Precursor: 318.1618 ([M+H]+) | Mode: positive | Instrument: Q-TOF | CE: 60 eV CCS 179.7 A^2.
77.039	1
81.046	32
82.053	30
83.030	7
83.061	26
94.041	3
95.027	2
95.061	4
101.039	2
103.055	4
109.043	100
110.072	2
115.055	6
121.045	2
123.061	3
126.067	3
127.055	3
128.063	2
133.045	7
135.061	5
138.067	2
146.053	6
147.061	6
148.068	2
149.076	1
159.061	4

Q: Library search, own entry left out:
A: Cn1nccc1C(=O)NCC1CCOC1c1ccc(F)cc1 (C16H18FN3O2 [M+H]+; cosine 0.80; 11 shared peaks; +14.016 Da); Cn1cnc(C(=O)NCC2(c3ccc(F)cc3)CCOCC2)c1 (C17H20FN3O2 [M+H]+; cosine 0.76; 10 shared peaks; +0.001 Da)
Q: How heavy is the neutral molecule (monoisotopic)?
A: 317.1540
Q: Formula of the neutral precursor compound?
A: C17H20FN3O2
Q: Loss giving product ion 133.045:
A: C8H15N3O2
Q: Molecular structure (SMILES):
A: Cn1nccc1C(=O)NCC1(c2ccc(F)cc2)CCOCC1
